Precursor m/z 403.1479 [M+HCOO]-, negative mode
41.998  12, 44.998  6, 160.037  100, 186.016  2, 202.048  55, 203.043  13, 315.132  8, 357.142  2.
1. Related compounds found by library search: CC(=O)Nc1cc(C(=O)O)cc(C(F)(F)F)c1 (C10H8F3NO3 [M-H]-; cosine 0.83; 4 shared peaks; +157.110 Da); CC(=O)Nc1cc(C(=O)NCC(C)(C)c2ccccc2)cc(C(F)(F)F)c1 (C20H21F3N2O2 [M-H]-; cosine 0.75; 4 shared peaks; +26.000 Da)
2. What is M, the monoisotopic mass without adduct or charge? 358.1504
3. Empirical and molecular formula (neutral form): C17H21F3N2O3
4. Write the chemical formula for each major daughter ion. 315.132 C15H18F3N2O2-, 160.037 C7H5F3N-, 41.998 CNO-
5. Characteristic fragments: 41.998 = cyanate
6. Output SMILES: CC(=O)Nc1cc(C(=O)NC2CCC(CO)CC2)cc(C(F)(F)F)c1
7. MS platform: Orbitrap ID-X
8. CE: NCE 60
